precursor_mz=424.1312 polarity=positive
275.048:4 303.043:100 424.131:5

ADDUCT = [M+H]+
FORMULA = C22H21N3O4S
FRAGMENTS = 303.043 C14H11N2O4S+; 275.048 C13H11N2O3S+
RDBE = 14
SMILES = Cc1ccc(NC(=O)CSc2nccn(-c3ccc4c(c3)OCCO4)c2=O)c(C)c1
INSTRUMENT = Orbitrap ID-X
COLLISION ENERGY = 15% (normalized)
